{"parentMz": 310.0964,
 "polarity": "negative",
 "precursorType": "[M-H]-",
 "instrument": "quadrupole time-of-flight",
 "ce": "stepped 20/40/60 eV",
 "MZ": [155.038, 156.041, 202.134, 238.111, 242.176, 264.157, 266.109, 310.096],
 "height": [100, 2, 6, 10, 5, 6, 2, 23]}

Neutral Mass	311.1037
Fragments	238.111 C12H17ClN3-; 202.134 C12H16N3-; 155.038 C7H8ClN2-
Formula	C14H18ClN3O3
Smiles	CC(C)c1ncc(Cl)c(C(=O)N2CCCCC2C(=O)O)n1
